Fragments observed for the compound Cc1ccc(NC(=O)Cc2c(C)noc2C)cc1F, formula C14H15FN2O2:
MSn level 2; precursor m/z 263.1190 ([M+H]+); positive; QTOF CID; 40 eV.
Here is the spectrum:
S (>30%): [124.0563]
M (5-30%): [77.0390, 97.0450, 109.0453, 110.0604]
W (<5%): [68.0498, 69.0341, 70.0655, 82.0657, 83.0296, 96.0446, 112.0764, 150.0720, 152.0512, 162.0714, 164.0512]
